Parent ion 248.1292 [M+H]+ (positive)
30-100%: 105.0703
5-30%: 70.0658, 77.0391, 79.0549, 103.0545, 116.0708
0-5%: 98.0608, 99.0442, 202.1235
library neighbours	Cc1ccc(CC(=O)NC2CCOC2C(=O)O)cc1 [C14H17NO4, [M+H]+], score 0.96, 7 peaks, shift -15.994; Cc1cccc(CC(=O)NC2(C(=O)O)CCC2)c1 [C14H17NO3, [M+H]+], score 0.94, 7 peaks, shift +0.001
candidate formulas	C7H17N7OS (+1.6 ppm), C14H17NO3 (+4.4 ppm), C9H18ClN5O (+7.8 ppm), C11H21NO3S (-9.3 ppm); 9 CHNOPSFCl formulas within 10 ppm
formula	C14H17NO3
precursor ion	C14H18NO3+
fragments	116.0708 C5H10NO2+, 105.0703 C8H9+, 79.0549 C6H7+, 77.0391 C6H5+, 70.0658 C4H8N+
diagnostic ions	77.0391 = phenyl
name	1-[2-(4-methylphenyl)acetamido]cyclobutane-1-carboxylic acid
smiles	Cc1ccc(CC(=O)NC2(C(=O)O)CCC2)cc1
instrument	Bruker timsTOF Pro 2
collision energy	stepped 20/40/60 eV
ccs	232.7
